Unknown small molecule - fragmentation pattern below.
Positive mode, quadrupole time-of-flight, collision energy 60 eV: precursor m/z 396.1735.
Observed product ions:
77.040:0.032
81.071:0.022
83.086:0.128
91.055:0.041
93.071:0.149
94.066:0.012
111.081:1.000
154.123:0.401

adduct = [M+H]+
precursor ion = C19H24F2N3O4+
fragments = 154.123 C9H16NO+; 111.081 C7H11O+; 83.086 C6H11+
formula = C19H23F2N3O4
smiles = COc1cc(-c2noc(CN3CCC4(CCCOC4)C3)n2)ccc1OC(F)F
